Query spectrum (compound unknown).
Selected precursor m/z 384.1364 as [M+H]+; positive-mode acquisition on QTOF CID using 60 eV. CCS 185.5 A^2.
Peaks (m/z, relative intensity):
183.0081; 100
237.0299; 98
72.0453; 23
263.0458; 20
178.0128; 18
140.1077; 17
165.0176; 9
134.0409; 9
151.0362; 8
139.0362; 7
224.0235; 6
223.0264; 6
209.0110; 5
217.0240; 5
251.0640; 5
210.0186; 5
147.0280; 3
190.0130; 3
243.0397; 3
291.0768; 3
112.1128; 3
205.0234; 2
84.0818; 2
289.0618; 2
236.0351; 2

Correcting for [M+H]+, the parent compound comes out at 384.1364 - 1.0073 = 383.1291 Da.
formula_candidates=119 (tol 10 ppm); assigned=C18H20F3N3OS; error=+3.1 ppm; rdbe=9
My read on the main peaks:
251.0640 C15H11N2S+, loss of C3H10F3NO
210.0186 C10H6F2NS+, loss of C8H15FN2O
209.0110 C10H5F2NS+, loss of C8H16FN2O
140.1077 C8H14NO+, loss of C10H7F3N2S
112.1128 C7H14N+, loss of C11H7F3N2OS
72.0453 C3H6NO+, loss of C15H15F3N2S
Answer: N,N-dimethyl-1-{4-[2-(trifluoromethyl)phenyl]-1,3-thiazol-2-yl}piperidine-4-carboxamide; C18H20F3N3OS; CN(C)C(=O)C1CCN(c2nc(-c3ccccc3C(F)(F)F)cs2)CC1
